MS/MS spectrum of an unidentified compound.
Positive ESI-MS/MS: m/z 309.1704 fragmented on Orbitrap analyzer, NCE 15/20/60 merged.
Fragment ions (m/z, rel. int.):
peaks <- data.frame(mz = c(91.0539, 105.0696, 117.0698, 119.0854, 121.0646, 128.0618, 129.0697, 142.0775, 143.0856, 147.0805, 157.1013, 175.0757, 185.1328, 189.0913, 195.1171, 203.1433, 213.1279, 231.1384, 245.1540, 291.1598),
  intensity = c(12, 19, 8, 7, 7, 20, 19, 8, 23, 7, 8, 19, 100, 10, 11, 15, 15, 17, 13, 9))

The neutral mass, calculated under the [M+H]+ assumption, is 309.1704 - 1.0073 = 308.1631 Da.
My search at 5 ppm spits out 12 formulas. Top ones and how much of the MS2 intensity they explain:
C8H18F2N10O -0.6 ppm, 79%
C18H20N4O -1.9 ppm, 83%
C17H24O5 +2.4 ppm, 92%
C17H24O5 accounts for m/z 175.0757 as C11H11O2+, something the runner-up C18H20N4O cannot do.
Top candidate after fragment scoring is C17H24O5 at +2.4 ppm with RDBE 6.
Main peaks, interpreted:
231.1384 C15H19O2+, loss of C2H6O3
185.1328 C14H17+, loss of C3H8O5
175.0757 C11H11O2+, loss of C6H14O3
143.0856 C11H11+, loss of C6H14O5
129.0697 C10H9+, loss of C7H16O5
128.0618 C10H8+, loss of C7H17O5
105.0696 C8H9+, loss of C9H16O5
Each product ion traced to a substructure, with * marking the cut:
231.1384 *CCCC(C)C1=C(C)CC2OC(=O)C(=C)C2C1*
Identified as Inulicin (C17H24O5); SMILES: OC1C(C(C)CCCOC(C)=O)=C(C)CC2OC(=O)C(=C)C21
Predicted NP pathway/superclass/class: Terpenoids; Sesquiterpenoids
Anyone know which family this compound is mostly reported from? Asteraceae
